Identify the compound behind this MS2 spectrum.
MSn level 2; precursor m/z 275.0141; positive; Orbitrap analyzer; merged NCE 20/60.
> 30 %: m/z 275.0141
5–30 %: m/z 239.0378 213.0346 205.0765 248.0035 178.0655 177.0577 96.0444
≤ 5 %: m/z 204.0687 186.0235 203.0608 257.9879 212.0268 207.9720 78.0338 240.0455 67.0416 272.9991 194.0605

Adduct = [M+H]+
Neutral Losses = CHN (hydrogen cyanide) to 248.0035, ClH (hydrogen chloride) to 239.0378
Formula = C14H8Cl2N2
Smiles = C(#N)C(=Cc1cc(Cl)cc(Cl)c1)c1cccnc1
